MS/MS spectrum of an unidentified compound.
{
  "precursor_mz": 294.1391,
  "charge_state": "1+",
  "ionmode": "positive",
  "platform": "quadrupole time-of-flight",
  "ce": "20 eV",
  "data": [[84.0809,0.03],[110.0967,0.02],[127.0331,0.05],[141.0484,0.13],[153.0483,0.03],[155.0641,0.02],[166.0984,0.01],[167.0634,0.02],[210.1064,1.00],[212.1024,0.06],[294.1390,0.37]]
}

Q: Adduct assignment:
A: [M+H]+
Q: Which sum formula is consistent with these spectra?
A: C13H19N5OS
Q: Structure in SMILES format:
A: Cc1nc(C(C)N2CCCN(c3nccs3)CC2)no1
